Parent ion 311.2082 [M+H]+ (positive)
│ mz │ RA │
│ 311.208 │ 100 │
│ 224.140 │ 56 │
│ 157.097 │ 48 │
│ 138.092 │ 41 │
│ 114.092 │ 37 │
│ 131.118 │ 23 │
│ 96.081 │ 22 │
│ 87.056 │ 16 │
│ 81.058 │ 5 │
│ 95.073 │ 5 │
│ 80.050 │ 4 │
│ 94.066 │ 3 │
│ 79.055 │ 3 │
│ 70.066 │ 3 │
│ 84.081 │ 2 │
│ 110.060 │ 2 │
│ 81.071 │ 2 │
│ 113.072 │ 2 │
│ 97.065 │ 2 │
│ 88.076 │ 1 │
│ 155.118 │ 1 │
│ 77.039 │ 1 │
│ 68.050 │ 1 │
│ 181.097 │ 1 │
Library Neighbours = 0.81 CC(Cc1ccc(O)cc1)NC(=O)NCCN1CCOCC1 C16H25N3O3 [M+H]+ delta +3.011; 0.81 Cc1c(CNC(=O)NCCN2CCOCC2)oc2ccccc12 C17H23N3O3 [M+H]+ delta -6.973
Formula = C15H26N4O3
Neutral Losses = C4H9NO (morpholine) to 224.140
Smiles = Cc1noc(C)c1C(C)CNC(=O)NCCN1CCOCC1
Instrument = Bruker timsTOF Pro 2
Collision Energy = 20/40/60 eV combined
Ccs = 165.5
